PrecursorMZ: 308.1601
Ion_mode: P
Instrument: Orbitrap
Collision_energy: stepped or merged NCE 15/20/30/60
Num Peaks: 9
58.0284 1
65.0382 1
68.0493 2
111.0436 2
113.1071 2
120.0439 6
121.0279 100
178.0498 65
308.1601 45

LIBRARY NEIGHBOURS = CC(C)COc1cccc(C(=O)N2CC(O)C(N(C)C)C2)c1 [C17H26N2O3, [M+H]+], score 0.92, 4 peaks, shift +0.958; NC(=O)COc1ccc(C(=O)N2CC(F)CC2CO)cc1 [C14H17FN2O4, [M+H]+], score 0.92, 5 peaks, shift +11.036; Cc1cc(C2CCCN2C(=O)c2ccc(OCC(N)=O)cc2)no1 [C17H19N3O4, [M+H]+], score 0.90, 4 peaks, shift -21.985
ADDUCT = [M+H]+
CANDIDATE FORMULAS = C13H23F2N3OS (-0.5 ppm), C15H21N3O4 (-1.2 ppm), C16H22FN3S (+3.2 ppm), C15H24ClF2NO (+4.5 ppm); 9 CHNOPSFCl formulas within 5 ppm
FORMULA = C15H21N3O4
FRAGMENTS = 178.0498 C9H8NO3+, 121.0279 C7H5O2+, 120.0439 C7H6NO+
GROUPS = amide, alcohol, tertiary amine, benzene ring, pyrrolidine
SMILES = CN(C)C1CN(C(=O)c2ccc(OCC(N)=O)cc2)CC1O
